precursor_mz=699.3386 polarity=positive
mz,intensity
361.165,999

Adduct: [2M+Na]+
Formula: C19H22N4O2
Fragments: 361.165 C19H22N4NaO2+
Instrument: Bruker timsTOF Pro 2
Collision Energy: 40 eV
Ccs: 275.7
